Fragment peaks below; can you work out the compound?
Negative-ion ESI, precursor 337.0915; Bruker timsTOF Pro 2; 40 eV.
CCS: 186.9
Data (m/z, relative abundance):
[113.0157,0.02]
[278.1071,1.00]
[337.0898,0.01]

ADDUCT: [M-H]-
FORMULA: C13H18N6OS2
SMILES: Cc1csc(N2CCN(CC(=O)Nc3nncs3)CC2C)n1
